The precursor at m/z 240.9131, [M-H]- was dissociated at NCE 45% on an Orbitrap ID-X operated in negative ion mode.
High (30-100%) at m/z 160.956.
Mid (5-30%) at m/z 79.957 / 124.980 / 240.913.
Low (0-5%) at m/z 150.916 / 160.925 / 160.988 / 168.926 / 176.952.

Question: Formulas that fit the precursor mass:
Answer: C5H4ClO5PS (-0.8 ppm), C6H4Cl2O4S (-1.5 ppm), C7H5Cl2FS2 (+4.1 ppm), C5H2Cl2FN2O2P (-4.6 ppm)
Question: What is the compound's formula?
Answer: C6H4Cl2O4S
Question: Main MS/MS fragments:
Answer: 160.956 C6H3Cl2O-, 124.980 C6H2ClO-, 79.957 O3S-
Question: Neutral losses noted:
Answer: O3S (sulfur trioxide) to 160.956
Question: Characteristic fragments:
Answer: 79.957 = SO3 radical anion
Question: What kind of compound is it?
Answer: Benzene and substituted derivatives / Benzenesulfonic acids and derivatives
Question: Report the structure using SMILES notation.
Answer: O=S(=O)(O)c1cc(Cl)cc(Cl)c1O
